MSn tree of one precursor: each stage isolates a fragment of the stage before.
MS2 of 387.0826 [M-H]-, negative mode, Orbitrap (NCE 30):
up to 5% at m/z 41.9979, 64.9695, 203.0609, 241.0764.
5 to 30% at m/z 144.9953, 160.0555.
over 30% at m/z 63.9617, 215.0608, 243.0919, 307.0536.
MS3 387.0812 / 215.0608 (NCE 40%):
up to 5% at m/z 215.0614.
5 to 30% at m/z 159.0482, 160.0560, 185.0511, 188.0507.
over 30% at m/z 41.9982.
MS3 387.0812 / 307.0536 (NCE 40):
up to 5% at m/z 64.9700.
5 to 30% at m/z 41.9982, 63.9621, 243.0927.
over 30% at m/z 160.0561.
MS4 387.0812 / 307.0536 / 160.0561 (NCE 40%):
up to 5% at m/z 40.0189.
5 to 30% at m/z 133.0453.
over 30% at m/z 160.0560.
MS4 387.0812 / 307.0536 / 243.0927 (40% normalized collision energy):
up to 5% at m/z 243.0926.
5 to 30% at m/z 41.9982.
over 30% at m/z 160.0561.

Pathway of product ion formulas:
C19H16FN2O4S-, minus C2H5FO2 gives C17H11N2O2S-
Formula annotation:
C19H17FN2O4S
Inferred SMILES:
O=C(c1cc(-c2ccc(F)cc2)c[nH]1)N1CC(S(=O)(=O)Cc2ccco2)C1
